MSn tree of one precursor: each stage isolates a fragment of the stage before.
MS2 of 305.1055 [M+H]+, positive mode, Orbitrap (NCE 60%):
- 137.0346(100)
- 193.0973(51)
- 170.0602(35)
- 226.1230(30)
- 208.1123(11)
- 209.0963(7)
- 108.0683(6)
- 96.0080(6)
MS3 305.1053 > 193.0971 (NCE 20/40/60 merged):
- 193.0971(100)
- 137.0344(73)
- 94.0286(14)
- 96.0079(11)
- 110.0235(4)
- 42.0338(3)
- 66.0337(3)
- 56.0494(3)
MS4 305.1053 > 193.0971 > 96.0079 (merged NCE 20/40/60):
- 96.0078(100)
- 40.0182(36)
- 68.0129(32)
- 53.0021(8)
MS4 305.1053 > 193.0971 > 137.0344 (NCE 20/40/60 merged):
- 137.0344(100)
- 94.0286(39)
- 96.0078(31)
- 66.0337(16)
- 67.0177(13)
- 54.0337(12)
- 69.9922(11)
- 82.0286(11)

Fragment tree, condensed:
C16H18ClN2O2+ -(C6H5Cl)-> C10H13N2O2+ -(C6H11N)-> C4H2NO2+
C16H18ClN2O2+ -(C6H5Cl)-> C10H13N2O2+ -(C4H8)-> C6H5N2O2+
Q: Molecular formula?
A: C16H17ClN2O2
Q: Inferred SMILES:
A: C12=C(C(=O)CC(C)(C)C1)C(c1ccccc1Cl)NC(=O)N2
Q: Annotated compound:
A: 4-(2-chlorophenyl)-7,7-dimethyl-4,6,7,8-tetrahydroquinazoline-2,5(1H,3H)-dione
